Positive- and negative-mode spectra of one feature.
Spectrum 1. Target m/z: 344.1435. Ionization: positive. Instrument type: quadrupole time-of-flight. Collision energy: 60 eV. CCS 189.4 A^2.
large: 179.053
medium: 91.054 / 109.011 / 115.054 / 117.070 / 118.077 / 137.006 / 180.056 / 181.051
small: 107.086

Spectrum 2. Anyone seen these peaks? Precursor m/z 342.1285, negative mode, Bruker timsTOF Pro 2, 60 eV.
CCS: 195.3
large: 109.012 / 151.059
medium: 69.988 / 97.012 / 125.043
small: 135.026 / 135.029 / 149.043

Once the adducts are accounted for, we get 343.1362 from 344.1435 as [M+H]+; 343.1358 from 342.1285 as [M-H]-.
1. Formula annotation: C18H21N3O2S
2. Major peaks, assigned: from the [M+H]+ precursor, 179.053 C10H11OS+; 137.006 C7H5OS+; 109.011 C6H5S+
3. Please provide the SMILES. CC1CCc2sc(C(=O)Nc3ccnc(C(=O)N(C)C)c3)cc2C1
